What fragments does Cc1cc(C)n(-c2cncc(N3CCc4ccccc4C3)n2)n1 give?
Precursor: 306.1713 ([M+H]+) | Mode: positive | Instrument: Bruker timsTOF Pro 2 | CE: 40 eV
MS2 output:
30-100%: 202.1094 [C10H12N5+], 175.0983 [C9H11N4+], 132.0814 [C9H10N+], 129.0704, 121.0766, 81.0456 [C4H5N2+]
5-30%: 306.1719 [C18H20N5+], 210.1028 [C13H12N3+], 183.0919, 173.0831 [C9H9N4+], 156.0813, 148.0876, 134.0723 [C7H8N3+], 130.0669 [C9H8N+], 117.0707 [C9H9+], 115.0547 [C9H7+], 109.0766, 105.0704 [C8H9+], 97.0768 [C5H9N2+], 80.0504 [C5H6N+]
